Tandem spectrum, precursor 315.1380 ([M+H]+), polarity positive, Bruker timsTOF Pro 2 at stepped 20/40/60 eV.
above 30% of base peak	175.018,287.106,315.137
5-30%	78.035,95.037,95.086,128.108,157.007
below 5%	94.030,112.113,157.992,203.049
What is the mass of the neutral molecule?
314.1300
What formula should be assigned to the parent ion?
C14H23N2O4S+
m/z 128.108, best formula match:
C7H14NO+
Which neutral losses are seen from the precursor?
C2H4 (ethylene) to 287.106
Anyone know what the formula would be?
C14H22N2O4S
Number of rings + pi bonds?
5
Assigned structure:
C(C)Oc1ccc(S(=O)(=O)NC2CCC(CO)CC2)cn1
